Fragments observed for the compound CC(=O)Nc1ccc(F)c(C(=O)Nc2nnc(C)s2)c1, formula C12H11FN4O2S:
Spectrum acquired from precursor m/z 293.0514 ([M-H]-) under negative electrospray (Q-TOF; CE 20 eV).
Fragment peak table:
m/z (Th) = 293.052,273.045,246.035,233.027,232.019,231.011,220.053,216.995,204.023,190.008,187.051,152.053
norm. int. = 25,21,100,30,39,19,27,3,10,8,2,9
ion = C12H10FN4O2S-,C12H9N4O2S-,C11H8N3O2S-,-,-,-,-,-,C9H6N3OS-,-,-,C8H7FNO-
